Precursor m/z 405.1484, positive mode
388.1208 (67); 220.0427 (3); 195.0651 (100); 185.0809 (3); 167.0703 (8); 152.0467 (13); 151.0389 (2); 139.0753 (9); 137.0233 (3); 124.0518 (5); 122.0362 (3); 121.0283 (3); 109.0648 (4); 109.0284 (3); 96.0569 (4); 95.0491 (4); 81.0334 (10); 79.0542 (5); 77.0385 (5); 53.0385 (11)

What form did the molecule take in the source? [M+H]+
Uncharged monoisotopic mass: 404.1406
Which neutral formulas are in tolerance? C20H24N2O5S (+1.3 ppm), C12H24Cl2F2N8O (-1.7 ppm), C18H26F2N2O2S2 (+1.8 ppm), C15H19F3N6O4 (-2.1 ppm), C18H21FN6O2S (-4.8 ppm); 79 CHNOPSFCl formulas within 5 ppm
Q: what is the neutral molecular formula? C20H24N2O5S
Exercise: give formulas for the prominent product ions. 388.1208 C20H22NO5S+; 195.0651 C10H11O4+; 167.0703 C9H11O3+; 152.0467 C8H8O3+; 139.0753 C8H11O2+; 124.0518 C7H8O2+; 77.0385 C6H5+; 53.0385 C4H5+
Sum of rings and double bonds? 10
Structure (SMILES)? COc1cc(C(=O)Nc2sc3c(c2C(N)=O)CCCCC3)cc(OC)c1OC
Instrument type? Orbitrap ID-X, MSn scans merged into one pseudo-MS2
Collision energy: stepped or merged NCE 15/20/40/60
